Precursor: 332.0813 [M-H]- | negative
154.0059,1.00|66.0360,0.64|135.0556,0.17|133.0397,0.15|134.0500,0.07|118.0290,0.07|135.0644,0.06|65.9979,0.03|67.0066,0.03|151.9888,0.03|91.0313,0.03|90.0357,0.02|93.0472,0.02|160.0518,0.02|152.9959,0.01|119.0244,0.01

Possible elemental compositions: C16H16ClN3O3 (+1.7 ppm), C9H10F3N9O2 (-7.1 ppm), C10H14F2N7O2P (-8.7 ppm); 75 CHNOPSFCl formulas within 10 ppm. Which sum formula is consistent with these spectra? C16H16ClN3O3. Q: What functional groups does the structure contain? amide; methoxy; benzene ring; pyrimidine; aryl chloride. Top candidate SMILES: O=C(NCc1ccc(OC)c(Cl)c1)c1cc(=O)[nH]c(C2CC2)n1. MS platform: Bruker timsTOF Pro 2. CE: 60 eV. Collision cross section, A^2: 189.8.
